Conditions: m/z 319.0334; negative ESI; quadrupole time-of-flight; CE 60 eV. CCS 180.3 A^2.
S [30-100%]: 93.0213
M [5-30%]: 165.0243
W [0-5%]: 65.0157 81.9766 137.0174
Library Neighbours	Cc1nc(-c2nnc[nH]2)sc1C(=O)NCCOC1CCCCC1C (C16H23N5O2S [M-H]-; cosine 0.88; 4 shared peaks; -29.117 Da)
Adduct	[M-H]-
Neutral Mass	320.0402
Candidate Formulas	C13H12N4O2S2 (+1.6 ppm), C10H10F2N4O4S (+5.0 ppm), C23H6F2 (-9.6 ppm); 100 CHNOPSFCl formulas within 10 ppm
Formula	C13H12N4O2S2
Fragments	165.0243 C6H5N4S-
Groups	ester; thiophene; thiazole
Smiles	c1ccc(CCOC(=O)c2sc(-c3nnc[nH]3)nc2C)s1
Name	2-(thiophen-2-yl)ethyl 4-methyl-2-(4H-1,2,4-triazol-3-yl)-1,3-thiazole-5-carboxylate
